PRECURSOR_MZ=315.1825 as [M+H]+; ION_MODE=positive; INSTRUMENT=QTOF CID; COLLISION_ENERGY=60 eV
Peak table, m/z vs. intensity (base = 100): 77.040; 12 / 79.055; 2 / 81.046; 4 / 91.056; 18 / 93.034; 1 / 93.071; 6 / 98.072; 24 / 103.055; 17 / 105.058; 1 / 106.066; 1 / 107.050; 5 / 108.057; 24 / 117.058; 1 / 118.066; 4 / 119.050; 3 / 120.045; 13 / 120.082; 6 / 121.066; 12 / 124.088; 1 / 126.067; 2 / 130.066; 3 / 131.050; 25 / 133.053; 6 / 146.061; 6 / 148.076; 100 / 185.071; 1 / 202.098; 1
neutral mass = 314.1743
precursor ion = C17H23N4O2+
fragments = 148.076 C9H10NO+; 131.050 C9H7O+; 120.045 C7H6NO+; 108.057 C5H6N3+; 103.055 C8H7+; 98.072 C4H8N3+; 91.056 C7H7+; 77.040 C6H5+
diagnostic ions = 91.056 = benzyl/tropylium, 77.040 = phenyl
formula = C17H22N4O2
rdbe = 9
groups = amide; secondary amine; benzene ring; pyrazole
smiles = Cc1cc(NC(=O)C2NCCOc3ccccc32)nn1C(C)C
name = N-[5-methyl-1-(propan-2-yl)-1H-pyrazol-3-yl]-2,3,4,5-tetrahydro-1,4-benzoxazepine-5-carboxamide
